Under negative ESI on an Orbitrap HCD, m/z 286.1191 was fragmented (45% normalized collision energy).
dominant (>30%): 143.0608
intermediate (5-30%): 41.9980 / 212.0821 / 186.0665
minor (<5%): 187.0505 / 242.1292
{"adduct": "[M-H]-", "neutral_losses": "CO2 (carbon dioxide) to 242.1292", "formula": "C15H17N3O3", "smiles": "O=C(O)CCCCNC(=O)c1ccc(-c2ccn[nH]2)cc1", "name": "5-(4-(1h-pyrazol-5-yl)benzamido)pentanoic acid"}
